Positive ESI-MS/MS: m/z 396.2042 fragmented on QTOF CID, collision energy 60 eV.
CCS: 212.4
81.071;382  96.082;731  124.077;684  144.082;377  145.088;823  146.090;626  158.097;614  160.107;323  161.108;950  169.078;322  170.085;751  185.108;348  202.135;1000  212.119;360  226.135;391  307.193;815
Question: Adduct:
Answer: [M+H]+
Question: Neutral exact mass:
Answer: 395.1957
Question: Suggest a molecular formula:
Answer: C21H25N5O3
Question: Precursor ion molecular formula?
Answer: C21H26N5O3+
Question: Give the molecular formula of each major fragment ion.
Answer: 307.193 C19H23N4+, 202.135 C12H16N3+, 170.085 C11H10N2+, 124.077 C7H10NO+, 96.082 C6H10N+
Question: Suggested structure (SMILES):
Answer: Cc1cc(C)cc(-n2nc(NC(=O)C3CCC4(CC3)NC(=O)NC4=O)cc2C)c1
